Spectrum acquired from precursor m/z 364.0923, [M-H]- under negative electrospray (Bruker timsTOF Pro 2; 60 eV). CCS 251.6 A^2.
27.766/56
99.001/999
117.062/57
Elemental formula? C20H16FN3OS
Inferred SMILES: O=C(CCc1c(-c2ccc(F)cc2)[nH]c2ccccc12)Nc1nccs1
Substance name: 3-[2-(4-fluorophenyl)-1H-indol-3-yl]-N-(1,3-thiazol-2-yl)propanamide
